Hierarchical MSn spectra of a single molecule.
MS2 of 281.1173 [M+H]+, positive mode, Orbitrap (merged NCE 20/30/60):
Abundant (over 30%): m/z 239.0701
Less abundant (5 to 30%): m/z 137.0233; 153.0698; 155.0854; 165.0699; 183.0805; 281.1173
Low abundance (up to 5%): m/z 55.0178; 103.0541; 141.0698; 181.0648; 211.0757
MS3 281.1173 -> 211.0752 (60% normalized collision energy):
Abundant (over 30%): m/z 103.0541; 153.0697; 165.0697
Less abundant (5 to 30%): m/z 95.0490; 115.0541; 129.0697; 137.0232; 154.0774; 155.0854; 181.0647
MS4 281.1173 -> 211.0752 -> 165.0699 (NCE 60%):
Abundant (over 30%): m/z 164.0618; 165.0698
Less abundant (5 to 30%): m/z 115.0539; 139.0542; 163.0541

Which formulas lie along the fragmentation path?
C18H17O3+ -(C4H6O)-> C14H11O2+ -(CH2O2)-> C13H9+
What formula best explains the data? C18H16O3. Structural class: Phenylpropanoids and polyketides > Isoflavonoids > Isoflav-2-enes. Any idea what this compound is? ipriflavone. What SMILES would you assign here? CC(C)Oc1ccc2c(=O)c(-c3ccccc3)coc2c1.
